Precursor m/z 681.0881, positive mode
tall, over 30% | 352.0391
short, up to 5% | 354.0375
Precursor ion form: [2M+Na]+. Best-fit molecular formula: C14H16ClNO4S. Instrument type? Bruker timsTOF Pro 2. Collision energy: 40 eV. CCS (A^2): 250.3.
